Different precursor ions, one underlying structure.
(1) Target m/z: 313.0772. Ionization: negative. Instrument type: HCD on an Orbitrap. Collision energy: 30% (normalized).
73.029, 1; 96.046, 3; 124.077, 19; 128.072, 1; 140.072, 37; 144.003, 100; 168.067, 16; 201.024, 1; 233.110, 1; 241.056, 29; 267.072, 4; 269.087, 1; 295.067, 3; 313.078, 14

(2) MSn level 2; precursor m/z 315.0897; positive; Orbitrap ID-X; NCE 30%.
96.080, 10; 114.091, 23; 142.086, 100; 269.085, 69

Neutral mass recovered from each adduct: 314.0845 from 313.0772 as [M-H]-, 314.0824 from 315.0897 as [M+H]+.
{"formula": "C14H16ClFN2O3", "fragments": "from the [M-H]- precursor, 241.056 C11H11ClFN2O-, 168.067 C8H10NO3-, 144.003 C6H4ClFN-, 140.072 C7H10NO2-, 124.077 C7H10NO-", "smiles": "c1(NC(=O)CN2CCCC2(C)C(=O)O)ccc(F)cc1Cl"}
